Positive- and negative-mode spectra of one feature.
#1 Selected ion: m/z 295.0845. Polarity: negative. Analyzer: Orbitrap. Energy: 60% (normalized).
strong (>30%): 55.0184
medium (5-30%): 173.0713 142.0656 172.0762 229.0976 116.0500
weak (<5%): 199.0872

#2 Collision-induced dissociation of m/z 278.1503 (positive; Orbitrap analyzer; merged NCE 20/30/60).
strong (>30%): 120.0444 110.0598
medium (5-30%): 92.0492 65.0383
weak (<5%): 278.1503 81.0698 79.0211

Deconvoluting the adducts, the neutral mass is 260.1151 from 295.0845 as [M+Cl]-, 260.1165 from 278.1503 as [M+NH4]+.
FORMULA	C14H16N2O3
FRAGMENTS	from the [M+NH4]+ precursor, 120.0444 C7H6NO+; 92.0492 C6H6N+; 65.0383 C5H5+
SMILES	CN1Cc2c(NC(=O)C3(C)COC3)cccc2C1=O
